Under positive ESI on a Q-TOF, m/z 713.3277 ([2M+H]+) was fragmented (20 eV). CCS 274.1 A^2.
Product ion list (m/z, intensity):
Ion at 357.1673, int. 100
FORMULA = C17H20N6O3
PRECURSOR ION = C34H41N12O6+
FRAGMENTS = 357.1673 C17H21N6O3+
